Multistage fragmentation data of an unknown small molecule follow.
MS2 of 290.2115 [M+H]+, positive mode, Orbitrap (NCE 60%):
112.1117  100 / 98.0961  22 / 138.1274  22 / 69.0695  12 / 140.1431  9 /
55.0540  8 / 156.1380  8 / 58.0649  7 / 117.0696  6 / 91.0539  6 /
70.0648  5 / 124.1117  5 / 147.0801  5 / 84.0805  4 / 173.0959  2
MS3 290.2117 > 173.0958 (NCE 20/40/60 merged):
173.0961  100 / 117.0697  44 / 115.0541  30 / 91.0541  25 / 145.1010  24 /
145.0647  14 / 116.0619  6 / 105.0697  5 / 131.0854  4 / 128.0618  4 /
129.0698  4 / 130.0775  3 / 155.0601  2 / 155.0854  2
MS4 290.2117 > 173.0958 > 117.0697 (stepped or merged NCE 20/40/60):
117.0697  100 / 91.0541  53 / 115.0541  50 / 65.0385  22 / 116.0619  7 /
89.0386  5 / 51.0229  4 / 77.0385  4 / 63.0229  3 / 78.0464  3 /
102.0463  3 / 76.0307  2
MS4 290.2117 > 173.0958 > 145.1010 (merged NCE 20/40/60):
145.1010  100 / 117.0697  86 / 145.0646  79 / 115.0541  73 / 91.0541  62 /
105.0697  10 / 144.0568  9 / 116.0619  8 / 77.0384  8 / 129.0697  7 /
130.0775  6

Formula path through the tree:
C18H28NO2+ -(C6H15NO)-> C12H13O+ -(C3H4O)-> C9H9+
C18H28NO2+ -(C6H15NO)-> C12H13O+ -(CO)-> C11H13+
1. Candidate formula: C18H27NO2
2. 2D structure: CC1CCCN(CC(O)COc2ccc3c(c2)CCC3)C1
